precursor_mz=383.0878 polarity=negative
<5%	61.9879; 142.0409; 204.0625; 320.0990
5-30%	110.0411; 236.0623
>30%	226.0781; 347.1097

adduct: [M+Cl]-
candidate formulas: C22H20O2S (0.0 ppm), C20H14F2N4 (-0.7 ppm), C14H22ClFN4OS (-0.8 ppm), C17H21ClN4S (+2.5 ppm); 46 CHNOPSFCl formulas within 5 ppm
formula: C20H14F2N4
smiles: Fc1ccc(Nc2nc3ccccc3nc2Nc2ccc(F)cc2)cc1
name: N2,N3-bis(4-fluorophenyl)quinoxaline-2,3-diamine
instrument: Orbitrap ID-X
collision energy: stepped or merged NCE 15/20/60
